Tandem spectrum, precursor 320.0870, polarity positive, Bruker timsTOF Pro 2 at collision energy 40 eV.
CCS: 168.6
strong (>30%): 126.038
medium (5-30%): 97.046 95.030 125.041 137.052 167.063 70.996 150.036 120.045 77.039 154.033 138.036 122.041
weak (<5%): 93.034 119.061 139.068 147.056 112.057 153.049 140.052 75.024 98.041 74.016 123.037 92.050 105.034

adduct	[M+H]+
precursor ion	C15H15FN3O2S+
formula	C15H14FN3O2S
rdbe	10
smiles	CCc1nc(Cc2nc(COc3ccccc3F)no2)cs1
